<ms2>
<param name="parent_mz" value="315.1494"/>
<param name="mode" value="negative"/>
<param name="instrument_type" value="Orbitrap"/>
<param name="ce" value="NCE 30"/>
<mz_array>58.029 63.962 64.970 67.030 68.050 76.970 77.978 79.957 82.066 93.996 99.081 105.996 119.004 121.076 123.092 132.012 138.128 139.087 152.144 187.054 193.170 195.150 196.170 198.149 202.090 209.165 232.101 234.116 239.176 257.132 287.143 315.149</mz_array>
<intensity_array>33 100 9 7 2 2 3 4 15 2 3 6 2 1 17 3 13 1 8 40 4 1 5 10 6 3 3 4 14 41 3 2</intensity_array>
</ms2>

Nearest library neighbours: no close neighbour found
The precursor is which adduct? [M-H]-
Neutral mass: 316.1569
So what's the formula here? C13H24N4O3S
Structure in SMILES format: CCC(CC)C1CC(NS(=O)(=O)c2cn(C)nn2)CCO1
